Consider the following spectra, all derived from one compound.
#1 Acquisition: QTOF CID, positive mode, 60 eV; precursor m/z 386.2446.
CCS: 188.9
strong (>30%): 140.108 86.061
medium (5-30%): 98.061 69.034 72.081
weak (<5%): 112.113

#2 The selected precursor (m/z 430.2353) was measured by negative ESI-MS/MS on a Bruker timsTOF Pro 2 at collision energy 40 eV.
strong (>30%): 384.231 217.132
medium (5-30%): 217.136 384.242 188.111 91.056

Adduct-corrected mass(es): 385.2373 from 386.2446 as [M+H]+, 385.2371 from 430.2353 as [M+HCOO]-.
MolecularFormula:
C22H31N3O3
MS2 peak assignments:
from the [M+H]+ precursor, 140.108 C8H14NO+; 98.061 C5H8NO+; 86.061 C4H8NO+; 72.081 C4H10N+; 69.034 C4H5O+
Structural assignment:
Cc1ccccc1C(=O)NC1CCN(C(=O)C(C(C)C)N2CCCC2=O)CC1
